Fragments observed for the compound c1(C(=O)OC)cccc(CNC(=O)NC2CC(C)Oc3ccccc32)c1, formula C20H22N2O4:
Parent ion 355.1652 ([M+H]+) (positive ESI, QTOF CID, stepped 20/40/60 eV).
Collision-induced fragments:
    (147.0812,100)
    (91.0552,45)
    (177.0667,22)
    (119.0862,9)
    (107.0500,5)
    (209.0928,4)
    (129.0705,3)
    (149.0609,3)
    (160.0404,3)
    (106.0660,2)
    (132.0580,2)
